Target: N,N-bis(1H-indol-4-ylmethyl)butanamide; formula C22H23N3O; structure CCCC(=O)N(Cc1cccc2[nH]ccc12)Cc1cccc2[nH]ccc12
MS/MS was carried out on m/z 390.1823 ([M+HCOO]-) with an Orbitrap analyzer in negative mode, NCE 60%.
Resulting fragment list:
+++ (above 30% of base peak): [44.998; 86.060; 215.118]
++ (5-30%): [116.050; 41.998]
+ (below 5%): [143.061]
